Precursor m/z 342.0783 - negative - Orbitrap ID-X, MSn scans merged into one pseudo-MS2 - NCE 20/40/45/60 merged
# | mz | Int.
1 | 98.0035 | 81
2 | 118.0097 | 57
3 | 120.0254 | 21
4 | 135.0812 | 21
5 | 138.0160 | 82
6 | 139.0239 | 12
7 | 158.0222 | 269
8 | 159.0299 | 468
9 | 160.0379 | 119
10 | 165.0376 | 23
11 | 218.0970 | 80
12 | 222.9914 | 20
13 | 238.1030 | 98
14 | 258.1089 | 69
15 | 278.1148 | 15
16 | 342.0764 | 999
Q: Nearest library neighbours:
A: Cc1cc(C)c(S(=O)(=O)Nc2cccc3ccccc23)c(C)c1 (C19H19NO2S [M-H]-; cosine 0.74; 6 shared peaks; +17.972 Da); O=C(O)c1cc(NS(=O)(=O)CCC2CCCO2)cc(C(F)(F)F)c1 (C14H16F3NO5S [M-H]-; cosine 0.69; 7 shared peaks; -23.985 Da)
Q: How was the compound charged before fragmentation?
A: [M-H]-
Q: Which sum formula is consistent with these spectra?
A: C16H16F3NO2S
Q: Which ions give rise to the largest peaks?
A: 160.0379 C7H5F3N-; 158.0222 C7H3F3N-; 138.0160 C7H2F2N-; 118.0097 C7HFN-
Q: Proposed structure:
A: Cc1cc(C)c(S(=O)(=O)Nc2cccc(C(F)(F)F)c2)c(C)c1
Q: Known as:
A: m-3M3FBS
